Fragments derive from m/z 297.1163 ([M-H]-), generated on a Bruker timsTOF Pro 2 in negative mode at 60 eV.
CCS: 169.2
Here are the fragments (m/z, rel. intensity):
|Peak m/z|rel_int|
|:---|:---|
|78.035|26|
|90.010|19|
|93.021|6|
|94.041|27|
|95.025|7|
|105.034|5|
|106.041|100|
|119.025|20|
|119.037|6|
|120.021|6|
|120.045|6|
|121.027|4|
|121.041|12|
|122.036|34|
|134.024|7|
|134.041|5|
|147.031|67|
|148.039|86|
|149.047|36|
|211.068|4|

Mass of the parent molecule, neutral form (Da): 298.1230. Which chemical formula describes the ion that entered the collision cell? C16H14FN4O-. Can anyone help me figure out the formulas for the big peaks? 148.039 C6H4N4O-; 147.031 C6H3N4O-; 106.041 C5H4N3-. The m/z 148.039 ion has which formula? C6H4N4O-. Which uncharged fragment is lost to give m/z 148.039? C10H10F. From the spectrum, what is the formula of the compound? C16H15FN4O. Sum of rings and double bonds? 11. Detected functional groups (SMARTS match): aniline nitrogen, benzene ring, pyrimidine, aryl fluoride. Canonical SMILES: Cc1noc2ncnc(NC3CCCc4cc(F)ccc43)c12.
